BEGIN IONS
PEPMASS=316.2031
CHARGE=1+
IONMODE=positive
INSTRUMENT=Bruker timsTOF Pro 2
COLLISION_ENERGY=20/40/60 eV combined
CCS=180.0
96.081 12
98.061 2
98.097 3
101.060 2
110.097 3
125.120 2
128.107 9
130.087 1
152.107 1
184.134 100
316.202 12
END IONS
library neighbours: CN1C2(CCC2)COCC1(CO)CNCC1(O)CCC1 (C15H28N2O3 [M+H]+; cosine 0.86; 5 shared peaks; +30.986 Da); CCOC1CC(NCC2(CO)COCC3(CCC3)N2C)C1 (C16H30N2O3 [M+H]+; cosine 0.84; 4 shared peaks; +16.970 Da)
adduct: [M+H]+
formula: C18H25N3O2
precursor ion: C18H26N3O2+
fragments: 184.134 C10H18NO2+, 128.107 C7H14NO+, 110.097 C7H12N+, 96.081 C6H10N+
smiles: n1(C2CCN(CC(C)C(=O)OC)CC2)c(C)nc2ccccc21
name: methyl 2-methyl-3-[4-(2-methyl-1H-1,3-benzodiazol-1-yl)piperidin-1-yl]propanoate
